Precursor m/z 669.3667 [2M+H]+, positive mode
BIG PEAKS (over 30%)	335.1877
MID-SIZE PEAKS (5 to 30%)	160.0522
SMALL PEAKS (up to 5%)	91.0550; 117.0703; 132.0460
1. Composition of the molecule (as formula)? C20H22N4O
2. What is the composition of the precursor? C40H45N8O2+
3. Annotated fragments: 335.1877 C20H23N4O+, 160.0522 C8H6N3O+
4. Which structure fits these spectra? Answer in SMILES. c1cc2nnn(C)c2cc1C(=O)N1CCCC(Cc2ccccc2)C1
5. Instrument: Bruker timsTOF Pro 2
6. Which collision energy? 60 eV
7. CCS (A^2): 252.5
